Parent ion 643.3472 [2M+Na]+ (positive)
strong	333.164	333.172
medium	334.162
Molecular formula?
C18H22N4O
Which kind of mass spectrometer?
Bruker timsTOF Pro 2
Energy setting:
40 eV
CCS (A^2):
265.8
